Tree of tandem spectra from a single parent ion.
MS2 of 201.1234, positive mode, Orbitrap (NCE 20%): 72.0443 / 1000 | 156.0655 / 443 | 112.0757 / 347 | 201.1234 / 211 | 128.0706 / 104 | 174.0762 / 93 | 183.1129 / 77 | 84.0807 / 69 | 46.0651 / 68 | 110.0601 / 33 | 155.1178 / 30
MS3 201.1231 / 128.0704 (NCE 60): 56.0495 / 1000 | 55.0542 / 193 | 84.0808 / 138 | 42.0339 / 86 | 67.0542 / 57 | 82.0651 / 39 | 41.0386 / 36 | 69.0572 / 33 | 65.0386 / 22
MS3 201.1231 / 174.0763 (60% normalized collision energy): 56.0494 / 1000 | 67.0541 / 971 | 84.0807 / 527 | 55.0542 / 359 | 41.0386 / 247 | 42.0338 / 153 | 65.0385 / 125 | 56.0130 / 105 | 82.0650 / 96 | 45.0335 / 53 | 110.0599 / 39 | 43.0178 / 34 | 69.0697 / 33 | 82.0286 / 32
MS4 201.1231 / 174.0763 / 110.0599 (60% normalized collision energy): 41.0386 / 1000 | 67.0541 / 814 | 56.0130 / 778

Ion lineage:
C9H17N2O3+, minus C3H7NO gives C6H10NO2+
Q: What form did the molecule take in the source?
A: [M+H]+
Q: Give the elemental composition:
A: C9H16N2O3
Q: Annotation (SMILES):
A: CN(C)C(=O)N1CCC(C(=O)O)CC1
